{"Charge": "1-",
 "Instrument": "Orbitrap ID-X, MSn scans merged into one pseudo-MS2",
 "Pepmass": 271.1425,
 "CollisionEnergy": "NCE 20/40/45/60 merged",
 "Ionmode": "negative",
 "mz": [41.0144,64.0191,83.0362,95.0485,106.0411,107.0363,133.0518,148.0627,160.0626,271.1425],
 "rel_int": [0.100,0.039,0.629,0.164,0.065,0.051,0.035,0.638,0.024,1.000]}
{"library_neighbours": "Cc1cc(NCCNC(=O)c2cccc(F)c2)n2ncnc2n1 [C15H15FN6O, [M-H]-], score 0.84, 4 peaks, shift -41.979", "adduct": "[M-H]-", "candidate_formulas": "C12H16N8 (-0.1 ppm), C8H21FN4O5 (+0.7 ppm), C14H19F3N2 (-0.9 ppm), C9H17FN8O (-4.3 ppm), C11H20N4O4 (+4.9 ppm)", "formula": "C12H16N8", "rdbe": "9", "smiles": "Cc1cc(NCCc2nnc(C)n2C)n2ncnc2n1"}
